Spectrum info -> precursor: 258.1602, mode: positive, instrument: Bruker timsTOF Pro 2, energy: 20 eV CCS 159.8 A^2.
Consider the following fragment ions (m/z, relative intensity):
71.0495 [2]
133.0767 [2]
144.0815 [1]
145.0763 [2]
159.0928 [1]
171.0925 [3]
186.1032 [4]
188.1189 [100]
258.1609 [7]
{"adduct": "[M+H]+", "formula": "C15H19N3O", "smiles": "CC(C)C(=O)N1CCN(c2ccccc2C#N)CC1", "name": "2-[4-(2-methylpropanoyl)piperazin-1-yl]benzonitrile"}
